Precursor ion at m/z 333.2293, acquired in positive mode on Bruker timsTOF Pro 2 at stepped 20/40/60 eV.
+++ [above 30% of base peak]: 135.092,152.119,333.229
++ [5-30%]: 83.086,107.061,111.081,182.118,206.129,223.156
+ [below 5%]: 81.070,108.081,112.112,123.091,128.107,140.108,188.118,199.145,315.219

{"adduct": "[M+H]+", "fragments": "223.156 C11H19N4O+; 206.129 C11H16N3O+; 182.118 C10H16NO2+; 152.119 C8H14N3+; 135.092 C8H11N2+; 111.081 C7H11O+; 107.061 C6H7N2+; 83.086 C6H11+", "formula": "C18H28N4O2", "rdbe": "7", "smiles": "O=C(CCNC(=O)C1CCCCC1)NCc1[nH]nc2c1CCCC2"}
